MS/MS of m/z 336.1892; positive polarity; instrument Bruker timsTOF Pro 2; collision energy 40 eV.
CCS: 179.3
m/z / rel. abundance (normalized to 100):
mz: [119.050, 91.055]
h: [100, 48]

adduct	[M+H]+
formula	C18H23F2N3O
diagnostic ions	91.055 = benzyl/tropylium
rdbe	8
groups	amide; benzene ring; pyrazole
smiles	CCCN(CC(F)F)C(=O)c1cccc(Cn2nc(C)cc2C)c1
